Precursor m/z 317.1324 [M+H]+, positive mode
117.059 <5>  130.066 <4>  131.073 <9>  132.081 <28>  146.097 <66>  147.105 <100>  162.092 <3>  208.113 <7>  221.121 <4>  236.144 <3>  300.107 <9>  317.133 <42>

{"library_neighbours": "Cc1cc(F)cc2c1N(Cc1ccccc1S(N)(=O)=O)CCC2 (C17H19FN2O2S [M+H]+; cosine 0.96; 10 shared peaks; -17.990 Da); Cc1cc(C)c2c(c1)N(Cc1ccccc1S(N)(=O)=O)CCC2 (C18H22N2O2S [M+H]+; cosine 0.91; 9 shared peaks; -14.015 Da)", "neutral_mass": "316.1245", "candidate_formulas": "C17H20N2O2S (+1.8 ppm), C15H25O3PS (-3.4 ppm), C9H25ClN6S2 (-6.1 ppm), C10H21FN2O8 (-9.7 ppm); 52 CHNOPSFCl formulas within 10 ppm", "formula": "C17H20N2O2S", "rdbe": "9", "smiles": "Cc1ccc2c(c1)N(Cc1ccccc1S(N)(=O)=O)CCC2", "instrument": "Bruker timsTOF Pro 2", "collision_energy": "stepped 20/40/60 eV", "ccs": "168.4"}
